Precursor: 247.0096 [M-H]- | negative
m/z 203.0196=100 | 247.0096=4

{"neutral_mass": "248.0177", "candidate_formulas": "C10H5FN4OS (+0.3 ppm), C11H11Cl2FO (-0.9 ppm), C5H8F3N2O4P (-2.0 ppm), C9H12O4S2 (-3.3 ppm), C14H10Cl2 (+3.7 ppm); 16 CHNOPSFCl formulas within 5 ppm", "formula": "C9H12O4S2", "fragments": "203.0196 C8H11O2S2-", "smiles": "CC(C)(C)S(=O)(=O)c1ccc(C(=O)O)s1", "instrument": "Orbitrap ID-X", "collision_energy": "15% (normalized)"}
